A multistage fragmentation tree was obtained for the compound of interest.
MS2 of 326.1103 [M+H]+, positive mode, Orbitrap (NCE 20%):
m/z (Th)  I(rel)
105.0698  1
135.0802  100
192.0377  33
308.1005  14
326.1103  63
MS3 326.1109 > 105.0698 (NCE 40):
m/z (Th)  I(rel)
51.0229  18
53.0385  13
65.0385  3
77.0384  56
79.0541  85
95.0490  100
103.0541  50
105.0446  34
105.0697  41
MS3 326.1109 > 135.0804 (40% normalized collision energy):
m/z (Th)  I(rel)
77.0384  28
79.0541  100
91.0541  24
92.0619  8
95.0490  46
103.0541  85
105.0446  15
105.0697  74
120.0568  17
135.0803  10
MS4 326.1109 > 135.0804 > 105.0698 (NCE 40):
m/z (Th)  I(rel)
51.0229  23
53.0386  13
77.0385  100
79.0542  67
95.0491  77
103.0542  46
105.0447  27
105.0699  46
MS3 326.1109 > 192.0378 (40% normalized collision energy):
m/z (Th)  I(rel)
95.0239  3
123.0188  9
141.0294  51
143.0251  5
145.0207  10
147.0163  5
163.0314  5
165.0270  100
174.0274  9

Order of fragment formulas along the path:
C15H15F3N3O2+ -(C7H6F3N3O2)-> C8H9+
C15H15F3N3O2+ -(C6H4F3N3O)-> C9H11O+ -(CH2O)-> C8H9+
C15H15F3N3O2+ -(C9H10O)-> C6H5F3N3O+
- What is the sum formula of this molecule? C15H14F3N3O2
- Can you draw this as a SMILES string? COc1cccc(CCNC(=O)c2nccc(C(F)(F)F)n2)c1
